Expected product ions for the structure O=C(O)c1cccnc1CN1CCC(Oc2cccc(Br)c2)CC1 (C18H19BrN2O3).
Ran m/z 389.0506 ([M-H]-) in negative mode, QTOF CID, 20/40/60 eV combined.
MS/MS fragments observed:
m/z 78.9186: 52 [Br-]
m/z 170.9451: 100 [C6H4BrO-]
m/z 217.0982: 6 [C12H13N2O2-]
m/z 389.0509: 45 [C18H18BrN2O3-]
Collision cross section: 192.4
